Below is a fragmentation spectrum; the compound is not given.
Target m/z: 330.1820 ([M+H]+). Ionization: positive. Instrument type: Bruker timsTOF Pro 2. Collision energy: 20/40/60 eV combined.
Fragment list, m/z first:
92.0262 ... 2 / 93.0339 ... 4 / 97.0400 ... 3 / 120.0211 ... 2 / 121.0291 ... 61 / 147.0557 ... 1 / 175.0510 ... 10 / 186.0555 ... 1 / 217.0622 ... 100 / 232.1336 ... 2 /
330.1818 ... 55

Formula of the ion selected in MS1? C18H24N3O3+. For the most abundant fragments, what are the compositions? 217.0622 C11H9N2O3+; 175.0510 C9H7N2O2+; 121.0291 C7H5O2+; 97.0400 C4H5N2O+; 93.0339 C6H5O+. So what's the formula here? C18H23N3O3. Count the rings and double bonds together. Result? 9. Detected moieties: amide, benzene ring, piperidine. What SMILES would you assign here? CCC1CCCN(C(=O)c2ccccc2OCc2noc(C)n2)C1.
